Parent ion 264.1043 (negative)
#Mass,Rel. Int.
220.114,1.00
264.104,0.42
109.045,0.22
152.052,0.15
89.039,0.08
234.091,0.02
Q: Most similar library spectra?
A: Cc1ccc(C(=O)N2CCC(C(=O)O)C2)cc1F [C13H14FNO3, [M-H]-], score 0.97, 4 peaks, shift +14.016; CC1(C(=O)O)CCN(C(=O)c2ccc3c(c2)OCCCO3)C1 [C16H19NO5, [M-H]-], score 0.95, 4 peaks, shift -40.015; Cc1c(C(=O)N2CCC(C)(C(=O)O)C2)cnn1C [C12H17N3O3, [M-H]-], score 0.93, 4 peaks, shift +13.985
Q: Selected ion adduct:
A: [M-H]-
Q: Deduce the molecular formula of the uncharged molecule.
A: C14H16FNO3
Q: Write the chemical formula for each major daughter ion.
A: 220.114 C13H15FNO-, 152.052 C8H7FNO-, 109.045 C7H6F-, 89.039 C7H5-
Q: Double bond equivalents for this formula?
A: 7
Q: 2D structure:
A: Cc1ccc(C(=O)N2CCC(C)(C(=O)O)C2)cc1F
Q: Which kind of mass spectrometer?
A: Bruker timsTOF Pro 2
Q: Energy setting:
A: stepped 20/40/60 eV
Q: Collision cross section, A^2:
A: 166.5
